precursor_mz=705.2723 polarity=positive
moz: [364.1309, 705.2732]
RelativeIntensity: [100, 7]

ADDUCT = [2M+Na]+
FORMULA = C15H23N3O4S
INSTRUMENT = Bruker timsTOF Pro 2
COLLISION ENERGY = 20 eV
CCS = 250.7
